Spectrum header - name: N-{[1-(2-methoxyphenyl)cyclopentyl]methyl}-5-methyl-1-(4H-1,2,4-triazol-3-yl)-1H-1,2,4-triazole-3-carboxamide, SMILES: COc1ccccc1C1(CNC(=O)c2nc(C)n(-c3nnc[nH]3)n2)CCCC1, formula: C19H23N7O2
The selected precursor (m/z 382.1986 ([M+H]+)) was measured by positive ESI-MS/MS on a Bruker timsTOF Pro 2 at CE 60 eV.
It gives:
strong (>30%): 177.0525 [C6H5N6O+] 136.0257 91.0545 [C7H7+]
medium (5-30%): 121.0650 [C8H9O+] 108.0309 93.0704 [C7H9+]
weak (<5%): 77.0388 [C6H5+] 65.0389 [C5H5+]
